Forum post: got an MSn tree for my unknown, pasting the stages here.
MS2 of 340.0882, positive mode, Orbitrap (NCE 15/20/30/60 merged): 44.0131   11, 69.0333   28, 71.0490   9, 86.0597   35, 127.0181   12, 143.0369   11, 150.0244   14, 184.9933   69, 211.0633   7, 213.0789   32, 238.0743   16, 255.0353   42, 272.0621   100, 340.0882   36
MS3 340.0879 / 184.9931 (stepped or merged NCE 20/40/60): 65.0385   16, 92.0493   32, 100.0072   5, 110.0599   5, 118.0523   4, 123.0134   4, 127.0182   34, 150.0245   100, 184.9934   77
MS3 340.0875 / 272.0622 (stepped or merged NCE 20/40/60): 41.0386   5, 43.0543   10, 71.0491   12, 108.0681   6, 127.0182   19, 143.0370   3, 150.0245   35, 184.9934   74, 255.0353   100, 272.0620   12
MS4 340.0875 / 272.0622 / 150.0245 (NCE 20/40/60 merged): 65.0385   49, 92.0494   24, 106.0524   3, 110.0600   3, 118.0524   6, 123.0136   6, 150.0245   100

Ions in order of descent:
C15H19ClN3O2S+, minus C8H13NO2 gives C7H6ClN2S+
C15H19ClN3O2S+, minus C4H4O gives C11H15ClN3OS+, minus C4H9ClNO gives C7H6N2S+
Adduct: [M+H]+. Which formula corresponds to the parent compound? C15H18ClN3O2S. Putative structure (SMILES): CCCC(=O)Nc1ccc(Cl)c(NC(=S)NC(=O)C2CC2)c1. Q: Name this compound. N-{[5-(butanoylamino)-2-chlorophenyl]carbamothioyl}cyclopropanecarboxamide.
